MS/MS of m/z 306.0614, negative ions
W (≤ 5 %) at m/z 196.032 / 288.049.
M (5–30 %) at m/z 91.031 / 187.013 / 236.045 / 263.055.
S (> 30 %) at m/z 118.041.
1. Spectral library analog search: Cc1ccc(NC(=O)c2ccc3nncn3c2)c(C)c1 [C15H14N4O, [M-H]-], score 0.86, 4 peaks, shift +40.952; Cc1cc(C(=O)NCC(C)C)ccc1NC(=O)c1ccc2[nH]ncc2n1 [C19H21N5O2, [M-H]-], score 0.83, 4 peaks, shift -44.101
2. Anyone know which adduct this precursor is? [M-H]-
3. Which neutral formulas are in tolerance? C13H8F3N5O (+1.9 ppm), C11H13N7S2 (+4.2 ppm), C9H19ClFNO5S (+9.9 ppm); 58 CHNOPSFCl formulas within 10 ppm
4. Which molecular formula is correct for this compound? C13H8F3N5O
5. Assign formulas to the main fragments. 187.013 C7H2F3N2O-, 118.041 C6H4N3-
6. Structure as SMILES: O=C(Nc1cc(C(F)(F)F)ccn1)c1ccc2nncn2c1
7. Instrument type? Bruker timsTOF Pro 2
8. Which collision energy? 40 eV
9. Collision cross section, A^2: 164.5
